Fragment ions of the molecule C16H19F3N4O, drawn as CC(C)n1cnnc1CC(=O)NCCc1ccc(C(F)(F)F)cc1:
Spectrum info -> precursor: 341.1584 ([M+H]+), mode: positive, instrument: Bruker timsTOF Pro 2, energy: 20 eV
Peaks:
110.0357 5
153.0518 18
173.0577 3
279.1063 18
299.1120 61
321.1525 3
341.1596 100
